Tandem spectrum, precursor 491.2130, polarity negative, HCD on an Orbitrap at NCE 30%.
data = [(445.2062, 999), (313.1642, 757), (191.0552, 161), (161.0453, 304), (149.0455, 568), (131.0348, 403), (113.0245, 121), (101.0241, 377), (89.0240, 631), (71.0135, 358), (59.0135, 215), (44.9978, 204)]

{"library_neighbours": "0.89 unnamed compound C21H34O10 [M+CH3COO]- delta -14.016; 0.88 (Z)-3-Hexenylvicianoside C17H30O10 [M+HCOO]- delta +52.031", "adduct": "[M+HCOO]-", "formula": "C21H34O10", "fragments": "445.2062 C21H33O10-, 313.1642 C16H25O6-, 149.0455 C5H9O5-, 131.0348 C5H7O4-, 89.0240 C3H5O3-", "np_class": "Terpenoids; Monoterpenoids", "smiles": "CC1(C)C2CC=C(COC3OC(COC4OCC(O)C(O)C4O)C(O)C(O)C3O)C1C2", "name": "[(1S,5R)-6,6-Dimethylbicyclo[3.1.1]hept-2-en-2-yl]methyl 6-O-alpha-L-arabinopyranosyl-beta-D-glucopyranoside", "main_family": "Crassulaceae"}
